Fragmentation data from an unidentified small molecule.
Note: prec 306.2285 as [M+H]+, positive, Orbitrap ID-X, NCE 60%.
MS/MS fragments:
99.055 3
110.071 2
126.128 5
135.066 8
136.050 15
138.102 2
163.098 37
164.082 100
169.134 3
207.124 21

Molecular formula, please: C16H27N5O. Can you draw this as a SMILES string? Cc1nn2c(c1C(=O)NCCN1CCCC(C)C1)NCCC2.
